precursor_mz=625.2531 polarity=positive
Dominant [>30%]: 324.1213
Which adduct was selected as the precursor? [2M+Na]+
Anyone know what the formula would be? C17H19NO4
Which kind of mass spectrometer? Bruker timsTOF Pro 2
CE: 40 eV
CCS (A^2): 242.7
